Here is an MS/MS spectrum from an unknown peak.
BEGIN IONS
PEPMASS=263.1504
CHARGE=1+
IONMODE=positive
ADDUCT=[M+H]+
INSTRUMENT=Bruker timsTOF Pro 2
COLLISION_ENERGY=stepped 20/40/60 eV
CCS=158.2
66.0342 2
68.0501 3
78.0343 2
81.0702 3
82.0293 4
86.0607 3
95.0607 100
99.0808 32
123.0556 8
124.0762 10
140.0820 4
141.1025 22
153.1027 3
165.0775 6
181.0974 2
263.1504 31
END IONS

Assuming [M+H]+, what neutral mass results? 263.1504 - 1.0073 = 262.1431 Da.
For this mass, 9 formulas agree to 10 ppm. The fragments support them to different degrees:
C13H18N4O2 +0.6 ppm, 100%
C10H19FN4O3 -3.8 ppm, 91%
C8H19ClN8 +3.8 ppm, 61%
C11H23N2O3P -5.7 ppm, 89%
Assigned: C13H18N4O2; ppm error +0.6; rings + double bonds 7.
So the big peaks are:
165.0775 C7H9N4O+, loss of C6H10O
141.1025 C7H13N2O+, loss of C6H6N2O
123.0556 C6H7N2O+, loss of C7H12N2O
99.0808 C6H11O+, loss of C7H8N4O
95.0607 C5H7N2+, loss of C8H12N2O2
Q: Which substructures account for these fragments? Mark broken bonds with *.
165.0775 *c1noc(Cn2ccc(C)n2)n1
99.0808 *C(C)C1CCCO1
95.0607 *Cn1ccc(C)n1
Spectrum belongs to 5-[(3-methyl-1H-pyrazol-1-yl)methyl]-3-[1-(oxolan-2-yl)ethyl]-1,2,4-oxadiazole (C13H18N4O2); structure given as Cc1ccn(Cc2nc(C(C)C3CCCO3)no2)n1.
